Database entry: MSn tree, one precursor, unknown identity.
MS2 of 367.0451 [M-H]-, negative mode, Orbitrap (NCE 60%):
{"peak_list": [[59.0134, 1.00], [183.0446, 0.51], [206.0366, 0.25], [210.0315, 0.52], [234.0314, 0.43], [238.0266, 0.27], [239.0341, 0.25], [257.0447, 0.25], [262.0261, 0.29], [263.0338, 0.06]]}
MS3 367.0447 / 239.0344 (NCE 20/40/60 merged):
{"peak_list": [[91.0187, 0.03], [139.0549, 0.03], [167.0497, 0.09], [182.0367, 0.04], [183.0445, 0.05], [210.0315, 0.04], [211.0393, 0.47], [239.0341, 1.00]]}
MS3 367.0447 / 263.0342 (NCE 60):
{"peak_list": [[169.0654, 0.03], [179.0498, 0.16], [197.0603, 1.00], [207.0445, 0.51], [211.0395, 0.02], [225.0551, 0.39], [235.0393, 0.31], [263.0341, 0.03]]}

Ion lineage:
C19H11O8-, minus C5H4O4 gives C14H7O4-
C19H11O8-, minus C3H4O4 gives C16H7O4-
Question: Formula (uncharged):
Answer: C19H12O8
Question: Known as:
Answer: Diacerein
Question: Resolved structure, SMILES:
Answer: CC(=O)Oc1cccc2c1C(=O)c1c(OC(C)=O)cc(C(=O)O)cc1C2=O
